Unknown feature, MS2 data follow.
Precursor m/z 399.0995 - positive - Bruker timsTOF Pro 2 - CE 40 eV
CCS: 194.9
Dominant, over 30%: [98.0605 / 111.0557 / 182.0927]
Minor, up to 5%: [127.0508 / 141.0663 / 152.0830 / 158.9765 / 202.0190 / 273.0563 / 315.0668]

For [M+H]+ the neutral molecule weighs 399.0995 - 1.0073 = 398.0922.
Taking C17H20Cl2N4O3 from the 217 candidates at 10 ppm (+2.5 ppm error, RDBE 9).
Identify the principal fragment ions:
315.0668 C14H17Cl2N2O2+, loss of C3H4N2O
182.0927 C8H12N3O2+, loss of C9H9Cl2NO
158.9765 C7H5Cl2+, loss of C10H16N4O3
111.0557 C5H7N2O+, loss of C12H14Cl2N2O2
98.0605 C5H8NO+, loss of C12H13Cl2N3O2
Fragment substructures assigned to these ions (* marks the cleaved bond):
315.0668 *C1CN(CC(=O)N(C)Cc2cc(Cl)cc(Cl)c2)CCO1
182.0927 *CN1CCOC(c2nnc(C)o2)C1
158.9765 *Cc1cc(Cl)cc(Cl)c1
111.0557 *CC(*)c1nnc(C)o1
Final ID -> Cc1nnc(C2CN(CC(=O)N(C)Cc3cc(Cl)cc(Cl)c3)CCO2)o1 | C17H20Cl2N4O3
